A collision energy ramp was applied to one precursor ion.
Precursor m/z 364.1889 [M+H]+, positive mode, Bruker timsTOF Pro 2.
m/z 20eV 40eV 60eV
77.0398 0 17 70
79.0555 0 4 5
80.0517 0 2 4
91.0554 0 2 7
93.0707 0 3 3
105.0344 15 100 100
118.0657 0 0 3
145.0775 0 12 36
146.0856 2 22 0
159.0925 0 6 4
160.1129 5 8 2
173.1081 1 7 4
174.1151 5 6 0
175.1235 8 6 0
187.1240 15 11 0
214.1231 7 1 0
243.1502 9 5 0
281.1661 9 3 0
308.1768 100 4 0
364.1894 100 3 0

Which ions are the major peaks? 187.1240 C12H15N2+; 146.0856 C9H10N2+; 145.0775 C9H9N2+; 105.0344 C7H5O+; 77.0398 C6H5+
Identify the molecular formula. C19H21N7O
Which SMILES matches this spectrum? O=C(NCC12CCCC1CN(c1ccc3nnnn3n1)C2)c1ccccc1
